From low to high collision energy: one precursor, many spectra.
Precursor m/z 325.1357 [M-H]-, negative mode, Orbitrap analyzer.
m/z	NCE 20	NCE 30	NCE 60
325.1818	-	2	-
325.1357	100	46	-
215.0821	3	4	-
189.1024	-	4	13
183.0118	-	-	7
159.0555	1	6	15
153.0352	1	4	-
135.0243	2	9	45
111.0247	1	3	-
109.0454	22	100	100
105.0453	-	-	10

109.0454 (C7H6F-) becomes the base peak at high energy, while 325.1357 (C19H18FN2O2-) holds that role at low energy.
Fragmentation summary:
189.1024 C11H13N2O-, 159.0555 C9H7N2O-, 109.0454 C7H6F-
Provide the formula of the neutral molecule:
C19H19FN2O2
Deduced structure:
O=C(Cc1ccc(F)cc1)Nc1ccc(N2CCCCC2=O)cc1
